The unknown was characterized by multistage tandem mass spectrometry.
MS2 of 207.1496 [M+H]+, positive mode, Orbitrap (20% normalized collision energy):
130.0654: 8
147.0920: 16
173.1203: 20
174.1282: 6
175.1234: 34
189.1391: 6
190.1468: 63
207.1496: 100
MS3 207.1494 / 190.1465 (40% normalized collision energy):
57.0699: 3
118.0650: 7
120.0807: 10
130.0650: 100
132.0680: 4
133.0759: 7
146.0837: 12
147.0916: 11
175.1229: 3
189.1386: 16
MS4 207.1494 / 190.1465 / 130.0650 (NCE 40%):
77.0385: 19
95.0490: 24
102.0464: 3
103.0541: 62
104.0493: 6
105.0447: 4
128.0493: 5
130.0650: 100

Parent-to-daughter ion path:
C12H19N2O+, minus HO gives C12H18N2+, minus C3H10N gives C9H8N+
1. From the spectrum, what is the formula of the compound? C12H18N2O
2. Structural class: Benzene and substituted derivatives / Toluenes
3. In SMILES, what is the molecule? CCCCc1ccc(N=CNO)c(C)c1
